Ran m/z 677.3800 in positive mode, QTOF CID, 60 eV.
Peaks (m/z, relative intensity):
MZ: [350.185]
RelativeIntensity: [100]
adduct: [2M+Na]+
neutral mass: 327.1947
formula: C19H25N3O2
